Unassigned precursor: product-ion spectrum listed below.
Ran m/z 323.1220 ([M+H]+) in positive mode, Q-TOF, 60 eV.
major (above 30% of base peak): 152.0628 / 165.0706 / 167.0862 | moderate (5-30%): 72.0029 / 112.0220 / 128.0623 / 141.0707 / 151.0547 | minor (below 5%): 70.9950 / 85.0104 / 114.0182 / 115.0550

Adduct [M+H]+ -> M = 323.1220 - 1.0073 = 322.1147 Da
10 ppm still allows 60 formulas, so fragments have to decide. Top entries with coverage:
C16H19FN2O2S -1.3 ppm, 100%
C19H18N2OS +2.3 ppm, 100%
C9H19FN8S2 -3.4 ppm, 99%
C9H16F2N8OS +3.5 ppm, 100%
Equal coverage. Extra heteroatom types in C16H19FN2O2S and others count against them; C19H18N2OS stands (+2.3 ppm, RDBE 12).
Peak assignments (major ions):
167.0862 C13H11+, loss of C6H8N2OS
165.0706 C13H9+, loss of C6H10N2OS
112.0220 C5H6NS+, loss of C14H13NO
Cleavage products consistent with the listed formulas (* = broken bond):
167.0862 *C(c1ccccc1)c1ccccc1
165.0706 *C(c1ccccc1)c1ccccc1
112.0220 *Cc1nc(C)cs1
It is N-[(4-methyl-1,3-thiazol-2-yl)methyl]-2,2-diphenylacetamide, C19H18N2OS; SMILES string c1ccccc1C(C(=O)NCc1nc(C)cs1)c1ccccc1.
